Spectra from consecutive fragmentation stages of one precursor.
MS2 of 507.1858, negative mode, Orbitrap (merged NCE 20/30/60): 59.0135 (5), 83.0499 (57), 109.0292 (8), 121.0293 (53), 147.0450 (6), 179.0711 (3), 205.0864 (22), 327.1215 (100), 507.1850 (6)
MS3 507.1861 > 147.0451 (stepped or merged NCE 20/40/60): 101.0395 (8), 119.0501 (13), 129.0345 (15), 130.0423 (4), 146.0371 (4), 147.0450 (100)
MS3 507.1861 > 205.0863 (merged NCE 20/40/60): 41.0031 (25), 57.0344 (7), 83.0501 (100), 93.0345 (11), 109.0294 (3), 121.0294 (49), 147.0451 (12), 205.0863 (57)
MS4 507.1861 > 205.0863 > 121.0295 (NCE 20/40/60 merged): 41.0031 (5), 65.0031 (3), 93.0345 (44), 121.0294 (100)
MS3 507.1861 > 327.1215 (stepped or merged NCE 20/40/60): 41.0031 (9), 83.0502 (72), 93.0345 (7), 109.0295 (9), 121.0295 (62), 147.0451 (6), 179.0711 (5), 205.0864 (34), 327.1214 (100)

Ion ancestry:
C25H31O11- -(C16H24O9)-> C9H7O2-
C25H31O11- -(C13H18O8)-> C12H13O3- -(C5H8O)-> C7H5O2-
C25H31O11- -(C6H12O6)-> C19H19O5-
Fragmented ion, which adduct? [M-H]-. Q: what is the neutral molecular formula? C25H32O11. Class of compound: Phenylpropanoids and polyketides > Diarylheptanoids > Linear diarylheptanoids. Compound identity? Hirsutanonol5-O-glucoside. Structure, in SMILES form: O=C(CCc1ccc(O)c(O)c1)CC(CCc1ccc(O)c(O)c1)OC1OC(CO)C(O)C(O)C1O.
